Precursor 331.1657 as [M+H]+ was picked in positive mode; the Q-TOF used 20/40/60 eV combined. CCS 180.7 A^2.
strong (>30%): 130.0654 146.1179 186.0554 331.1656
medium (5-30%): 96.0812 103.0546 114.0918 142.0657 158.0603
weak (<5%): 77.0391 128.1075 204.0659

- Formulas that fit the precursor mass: C18H22N2O4 (+1.4 ppm), C13H23ClN6O2 (+4.0 ppm), C8H24Cl2N10 (+6.6 ppm); 47 CHNOPSFCl formulas within 10 ppm
- Best-fit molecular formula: C18H22N2O4
- Annotate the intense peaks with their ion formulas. 186.0554 C11H8NO2+; 146.1179 C7H16NO2+; 130.0654 C9H8N+
- Inferred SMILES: COCC1(CO)CCN(C(=O)c2cnc3cc(C)ccc3c2O)C1
